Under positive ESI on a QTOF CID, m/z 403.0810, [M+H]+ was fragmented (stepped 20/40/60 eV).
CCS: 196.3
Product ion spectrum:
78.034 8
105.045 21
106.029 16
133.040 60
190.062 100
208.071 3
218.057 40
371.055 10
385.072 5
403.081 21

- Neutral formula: C18H15ClN4O5
- What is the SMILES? COC(=O)c1ccc(Cl)c(NC(=O)c2ccc3c(=O)n(C)c(=O)n(C)c3n2)c1
